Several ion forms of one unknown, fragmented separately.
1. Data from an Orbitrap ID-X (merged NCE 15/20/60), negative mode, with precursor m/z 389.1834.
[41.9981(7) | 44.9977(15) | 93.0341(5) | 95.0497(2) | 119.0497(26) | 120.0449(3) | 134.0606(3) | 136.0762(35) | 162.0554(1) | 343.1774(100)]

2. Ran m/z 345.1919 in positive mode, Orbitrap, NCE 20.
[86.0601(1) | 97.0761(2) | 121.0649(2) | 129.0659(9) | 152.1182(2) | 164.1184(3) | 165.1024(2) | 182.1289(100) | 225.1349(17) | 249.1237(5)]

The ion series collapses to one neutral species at 344.1852 from 389.1834 as [M+HCOO]-, 344.1846 from 345.1919 as [M+H]+.
Question: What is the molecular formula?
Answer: C18H24N4O3
Question: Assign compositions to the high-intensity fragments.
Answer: from the [M+H]+ precursor, 249.1237 C13H17N2O3+, 225.1349 C10H17N4O2+, 182.1289 C9H16N3O+, 129.0659 C5H9N2O2+
Question: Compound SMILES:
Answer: Cc1c(C2OCCC2NC(=O)NC(C)c2cccc(O)c2)cnn1C
